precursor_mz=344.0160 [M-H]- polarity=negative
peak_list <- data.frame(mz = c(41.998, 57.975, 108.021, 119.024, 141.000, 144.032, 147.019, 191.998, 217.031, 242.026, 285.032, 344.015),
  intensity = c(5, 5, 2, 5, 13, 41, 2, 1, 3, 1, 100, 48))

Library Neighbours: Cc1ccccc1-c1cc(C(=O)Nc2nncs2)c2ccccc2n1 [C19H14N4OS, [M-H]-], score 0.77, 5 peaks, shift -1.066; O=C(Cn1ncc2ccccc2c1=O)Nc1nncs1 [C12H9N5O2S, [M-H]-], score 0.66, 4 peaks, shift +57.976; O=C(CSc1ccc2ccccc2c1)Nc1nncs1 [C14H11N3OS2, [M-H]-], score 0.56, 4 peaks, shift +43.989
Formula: C15H11N3O3S2
Precursor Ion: C15H10N3O3S2-
Diagnostic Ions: 41.998 = cyanate
Smiles: O=C(Nc1nncs1)c1ccc(S(=O)(=O)c2ccccc2)cc1
Instrument: Orbitrap ID-X
Collision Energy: merged NCE 20/30/60
